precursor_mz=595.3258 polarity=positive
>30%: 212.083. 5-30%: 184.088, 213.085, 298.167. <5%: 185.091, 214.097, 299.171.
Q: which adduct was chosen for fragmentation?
[2M+H]+
State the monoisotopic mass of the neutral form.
297.1590
What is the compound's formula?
C16H19N5O
Unsaturation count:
10
Suggested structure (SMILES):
Cc1ccc(Nc2cccc(C(=O)N3CCNCC3)c2)nn1
Which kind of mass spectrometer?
Bruker timsTOF Pro 2
Collision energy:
60 eV
Collision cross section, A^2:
241.0
